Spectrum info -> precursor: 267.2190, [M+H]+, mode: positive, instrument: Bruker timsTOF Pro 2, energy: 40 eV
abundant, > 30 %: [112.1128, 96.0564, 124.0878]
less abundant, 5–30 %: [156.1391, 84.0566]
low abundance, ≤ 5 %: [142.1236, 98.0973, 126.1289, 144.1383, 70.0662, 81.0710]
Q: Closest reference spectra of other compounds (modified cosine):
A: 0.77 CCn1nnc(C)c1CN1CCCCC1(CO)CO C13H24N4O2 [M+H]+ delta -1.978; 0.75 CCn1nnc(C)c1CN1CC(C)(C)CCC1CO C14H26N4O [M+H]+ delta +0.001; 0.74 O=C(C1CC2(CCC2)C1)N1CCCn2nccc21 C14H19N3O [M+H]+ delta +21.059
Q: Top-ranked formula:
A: C14H26N4O
Q: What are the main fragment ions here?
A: 156.1391 C9H18NO+, 142.1236 C8H16NO+, 124.0878 C6H10N3+, 112.1128 C7H14N+, 96.0564 C4H6N3+, 84.0566 C3H6N3+
Q: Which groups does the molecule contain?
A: alcohol, tertiary amine, piperidine
Q: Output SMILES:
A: CCn1nnc(C)c1CN1C(C)CCCC1CCO
